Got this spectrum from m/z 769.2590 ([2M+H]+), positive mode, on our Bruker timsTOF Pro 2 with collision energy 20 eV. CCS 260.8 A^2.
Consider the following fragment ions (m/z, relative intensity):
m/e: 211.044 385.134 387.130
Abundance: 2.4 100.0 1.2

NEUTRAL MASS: 384.1256
FORMULA: C19H20N4O3S
